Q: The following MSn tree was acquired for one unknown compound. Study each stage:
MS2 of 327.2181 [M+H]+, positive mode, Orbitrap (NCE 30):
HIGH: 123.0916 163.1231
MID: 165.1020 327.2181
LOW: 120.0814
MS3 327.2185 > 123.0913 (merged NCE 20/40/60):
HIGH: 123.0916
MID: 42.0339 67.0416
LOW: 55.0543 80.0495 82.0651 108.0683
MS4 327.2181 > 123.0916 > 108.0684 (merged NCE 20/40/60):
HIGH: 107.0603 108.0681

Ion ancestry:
C19H27N4O+ -(C12H16N2O)-> C7H11N2+ -(CH3)-> C6H8N2+
Formula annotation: C19H26N4O. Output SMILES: Cc1n[nH]c(C)c1C(C)CC(=O)N1CCN(c2ccccc2)CC1.
